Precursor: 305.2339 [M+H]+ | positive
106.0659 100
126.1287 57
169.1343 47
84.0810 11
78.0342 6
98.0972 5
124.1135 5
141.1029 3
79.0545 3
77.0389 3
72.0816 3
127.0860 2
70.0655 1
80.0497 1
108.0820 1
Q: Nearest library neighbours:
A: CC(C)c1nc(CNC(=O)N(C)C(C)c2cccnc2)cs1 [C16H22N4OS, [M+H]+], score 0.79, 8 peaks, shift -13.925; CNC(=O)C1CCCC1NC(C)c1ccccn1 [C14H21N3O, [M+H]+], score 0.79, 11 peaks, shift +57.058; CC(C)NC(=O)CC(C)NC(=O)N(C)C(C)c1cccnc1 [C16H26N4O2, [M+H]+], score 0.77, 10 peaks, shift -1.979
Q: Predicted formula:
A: C17H28N4O
Q: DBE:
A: 6
Q: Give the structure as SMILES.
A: CCCN1CCC(NC(=O)N(C)C(C)c2cccnc2)CC1
Q: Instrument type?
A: Bruker timsTOF Pro 2
Q: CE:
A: 40 eV
Q: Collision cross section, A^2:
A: 174.8
